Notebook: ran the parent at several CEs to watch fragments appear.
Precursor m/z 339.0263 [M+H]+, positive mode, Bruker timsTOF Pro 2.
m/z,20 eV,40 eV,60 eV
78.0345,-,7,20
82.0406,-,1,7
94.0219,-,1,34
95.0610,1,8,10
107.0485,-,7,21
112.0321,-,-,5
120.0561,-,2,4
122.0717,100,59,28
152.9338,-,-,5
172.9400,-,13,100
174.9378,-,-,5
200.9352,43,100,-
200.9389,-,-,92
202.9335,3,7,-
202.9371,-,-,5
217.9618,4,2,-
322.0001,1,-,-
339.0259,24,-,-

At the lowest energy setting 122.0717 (C6H8N3+) is the base peak; at the highest, 172.9400 (C6H3BrF+) is.
Question: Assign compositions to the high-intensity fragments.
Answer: 200.9352 C7H3BrFO+; 172.9400 C6H3BrF+; 122.0717 C6H8N3+; 94.0219 C6H3F+
Question: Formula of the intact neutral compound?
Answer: C13H12BrFN4O
Question: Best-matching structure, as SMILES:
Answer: O=C(NC1(c2nnc[nH]2)CCC1)c1ccc(F)cc1Br
